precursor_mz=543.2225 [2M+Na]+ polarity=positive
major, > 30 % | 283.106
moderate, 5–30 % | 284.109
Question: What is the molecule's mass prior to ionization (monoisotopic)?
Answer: 260.1161
Question: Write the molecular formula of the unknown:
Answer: C14H16N2O3
Question: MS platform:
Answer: Bruker timsTOF Pro 2
Question: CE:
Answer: 20/40/60 eV combined
Question: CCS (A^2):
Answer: 220.3
